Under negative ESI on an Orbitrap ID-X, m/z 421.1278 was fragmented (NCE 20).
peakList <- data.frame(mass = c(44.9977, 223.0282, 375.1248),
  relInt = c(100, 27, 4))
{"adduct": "[M+HCOO]-", "formula": "C18H21ClN4O3", "precursor_ion": "C19H22ClN4O5-", "groups": "amide, urea, benzene ring, pyrrolidine, aryl chloride", "smiles": "Cc1cc(C2CCCN2C(=O)CNC(=O)NCc2ccc(Cl)cc2)no1"}
